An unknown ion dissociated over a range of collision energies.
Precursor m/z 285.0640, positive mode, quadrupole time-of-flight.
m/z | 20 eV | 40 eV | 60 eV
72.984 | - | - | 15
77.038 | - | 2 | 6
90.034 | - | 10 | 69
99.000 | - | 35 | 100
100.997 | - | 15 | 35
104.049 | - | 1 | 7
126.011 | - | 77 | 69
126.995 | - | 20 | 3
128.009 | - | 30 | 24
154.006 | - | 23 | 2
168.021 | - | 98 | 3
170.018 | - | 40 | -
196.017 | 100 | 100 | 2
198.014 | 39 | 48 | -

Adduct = [M+H]+
Formula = C12H13ClN2O4
Smiles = CC(=O)Nc1ccc(Cl)c(C(=O)NC(C)C(=O)O)c1
